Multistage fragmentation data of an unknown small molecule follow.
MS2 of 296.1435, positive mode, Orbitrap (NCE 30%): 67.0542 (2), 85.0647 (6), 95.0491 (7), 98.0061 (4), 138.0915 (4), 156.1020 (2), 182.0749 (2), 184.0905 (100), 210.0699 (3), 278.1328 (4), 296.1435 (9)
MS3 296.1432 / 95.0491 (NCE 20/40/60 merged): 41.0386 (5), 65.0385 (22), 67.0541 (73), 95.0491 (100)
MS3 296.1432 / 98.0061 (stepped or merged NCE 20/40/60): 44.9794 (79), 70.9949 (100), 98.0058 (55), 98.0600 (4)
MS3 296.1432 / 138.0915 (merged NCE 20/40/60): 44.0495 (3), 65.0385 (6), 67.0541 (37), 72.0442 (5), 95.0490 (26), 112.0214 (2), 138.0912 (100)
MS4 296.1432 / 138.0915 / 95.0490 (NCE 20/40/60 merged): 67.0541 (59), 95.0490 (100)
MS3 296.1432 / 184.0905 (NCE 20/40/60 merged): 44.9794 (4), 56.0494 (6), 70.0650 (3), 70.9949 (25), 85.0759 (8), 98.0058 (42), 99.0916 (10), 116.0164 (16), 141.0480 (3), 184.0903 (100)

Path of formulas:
C14H22N3O2S+, minus C8H15N3OS gives C6H7O+
C14H22N3O2S+, minus C10H18N2O2 gives C4H4NS+
C14H22N3O2S+, minus C6H10N2OS gives C8H12NO+, minus C2H5N gives C6H7O+
C14H22N3O2S+, minus C6H8O2 gives C8H14N3S+
Adduct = [M+H]+
Formula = C14H21N3O2S
Smiles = O=C(N1CCN(Cc2cscn2)CC1)C1(O)CCCC1
